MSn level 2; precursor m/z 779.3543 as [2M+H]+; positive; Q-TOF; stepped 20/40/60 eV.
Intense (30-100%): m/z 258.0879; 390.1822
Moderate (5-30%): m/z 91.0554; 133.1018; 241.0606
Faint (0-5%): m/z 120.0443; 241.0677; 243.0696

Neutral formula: C23H23N3O3
Telltale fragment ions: 91.0554 = benzyl/tropylium
Annotation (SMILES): CCCC(NC(=O)c1ccc(NC(=O)c2ccc(=O)[nH]c2)cc1)c1ccccc1
